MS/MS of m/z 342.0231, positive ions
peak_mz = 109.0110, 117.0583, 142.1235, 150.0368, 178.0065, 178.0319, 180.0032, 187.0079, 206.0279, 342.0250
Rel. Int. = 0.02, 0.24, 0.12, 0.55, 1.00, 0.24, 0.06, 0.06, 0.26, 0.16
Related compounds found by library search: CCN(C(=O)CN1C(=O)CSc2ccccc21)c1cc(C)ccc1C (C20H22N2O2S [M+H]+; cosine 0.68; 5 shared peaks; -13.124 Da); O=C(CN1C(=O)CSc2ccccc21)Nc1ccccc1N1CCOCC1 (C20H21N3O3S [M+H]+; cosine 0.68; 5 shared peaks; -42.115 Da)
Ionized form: [M+Na]+
State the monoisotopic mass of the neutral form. 319.0337
Write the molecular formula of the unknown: C15H13NO3S2
Give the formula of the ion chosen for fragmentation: C15H13NNaO3S2+
Structural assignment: COc1ccccc1S(=O)Cc1ncc(-c2cccs2)o1
Instrument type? Bruker timsTOF Pro 2
Collision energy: stepped 20/40/60 eV
CCS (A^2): 177.6
